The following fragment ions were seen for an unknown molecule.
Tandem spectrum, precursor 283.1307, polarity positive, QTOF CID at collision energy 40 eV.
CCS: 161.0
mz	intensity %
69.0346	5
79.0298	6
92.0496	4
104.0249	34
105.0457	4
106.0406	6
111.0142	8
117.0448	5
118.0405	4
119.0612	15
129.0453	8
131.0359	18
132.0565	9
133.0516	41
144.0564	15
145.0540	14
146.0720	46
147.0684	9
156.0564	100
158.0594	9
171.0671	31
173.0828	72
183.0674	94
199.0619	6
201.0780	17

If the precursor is [M+H]+, then M = 283.1307 - 1.0073 = 282.1234 Da.
How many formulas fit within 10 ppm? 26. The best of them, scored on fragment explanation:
C14H14N6O +1.8 ppm, 99%
C11H15FN6O2 -2.2 ppm, 56%
C12H19N4O2P -4.0 ppm, 56%
C13H18N2O5 +6.6 ppm, 72%
Preferred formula C14H14N6O -- +1.8 ppm, RDBE 11, strongest fragment support.
Diagnostic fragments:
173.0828 C9H9N4+, loss of C5H6N2O
171.0671 C9H7N4+, loss of C5H8N2O
156.0564 C9H6N3+, loss of C5H9N3O
146.0720 C8H8N3+, loss of C6H7N3O
133.0516 C6H5N4+, loss of C8H10N2O
131.0359 C6H3N4+, loss of C8H12N2O
104.0249 C5H2N3+, loss of C9H13N3O
Fragment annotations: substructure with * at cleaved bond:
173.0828 *C1CCN(c2nccnc2C#N)C1
171.0671 *C1CCN(c2nccnc2C#N)C1
146.0720 *c1nccnc1N1CCC(*)C1
104.0249 *c1nccnc1C#N
Final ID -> N#Cc1nccnc1N1CCC(c2nc(C3CC3)no2)C1 | C14H14N6O
